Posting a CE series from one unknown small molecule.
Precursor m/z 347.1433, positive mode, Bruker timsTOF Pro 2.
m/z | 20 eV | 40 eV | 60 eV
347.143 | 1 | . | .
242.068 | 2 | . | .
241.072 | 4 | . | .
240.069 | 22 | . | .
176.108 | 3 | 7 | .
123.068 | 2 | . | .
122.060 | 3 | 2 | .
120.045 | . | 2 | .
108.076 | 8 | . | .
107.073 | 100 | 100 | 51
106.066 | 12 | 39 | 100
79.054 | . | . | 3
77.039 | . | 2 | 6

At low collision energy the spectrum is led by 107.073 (C7H9N+); at high energy, 106.066 (C7H8N+) takes over.
Adduct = [M+H]+
Formula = C18H22N2O3S
Smiles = CN(c1ccccc1)S(=O)(=O)c1ccc(NC(=O)C(C)(C)C)cc1
